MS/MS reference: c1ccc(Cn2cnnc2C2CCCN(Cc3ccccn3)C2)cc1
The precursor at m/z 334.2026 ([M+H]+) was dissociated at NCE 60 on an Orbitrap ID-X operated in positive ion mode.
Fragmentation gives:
- 65.038;0.03 [C5H5+]
- 91.054;1.00 [C7H7+]
- 93.057;0.04 [C6H7N+]
- 135.091;0.03 [C8H11N2+]
- 150.090;0.05 [C7H10N4+]
- 151.097;0.07 [C7H11N4+]
- 242.140;0.03 [C13H16N5+]
- 255.161;0.03 [C15H19N4+]
